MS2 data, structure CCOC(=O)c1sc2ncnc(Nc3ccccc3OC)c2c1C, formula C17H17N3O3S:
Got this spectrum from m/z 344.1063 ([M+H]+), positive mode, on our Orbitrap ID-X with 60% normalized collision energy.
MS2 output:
major, above 30% of base peak: 284.0489 [C14H10N3O2S+] | moderate, 5-30%: 240.0590 [C13H10N3S+] 256.0539 [C13H10N3OS+] 257.0616 316.0749 [C15H14N3O3S+] | minor, below 5%: 123.0676 [C7H9NO+] 274.0404 285.0332 [C14H9N2O3S+]
